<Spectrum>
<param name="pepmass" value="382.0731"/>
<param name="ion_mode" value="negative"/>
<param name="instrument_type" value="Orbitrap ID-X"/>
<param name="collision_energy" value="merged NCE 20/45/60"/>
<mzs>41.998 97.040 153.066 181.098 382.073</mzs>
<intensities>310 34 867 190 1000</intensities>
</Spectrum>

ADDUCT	[M-H]-
NEUTRAL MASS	383.0803
PRECURSOR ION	C17H18Cl2N3O3-
FRAGMENTS	181.098 C9H13N2O2-; 153.066 C7H9N2O2-; 97.040 C4H5N2O-; 41.998 CNO-
FORMULA	C17H19Cl2N3O3
NAME	N-[(2,4-dichlorophenyl)methyl]-2-{2,4-dioxo-1,3-diazaspiro[4.4]nonan-3-yl}propanamide
SMILES	CC(C(=O)NCc1ccc(Cl)cc1Cl)N1C(=O)NC2(CCCC2)C1=O
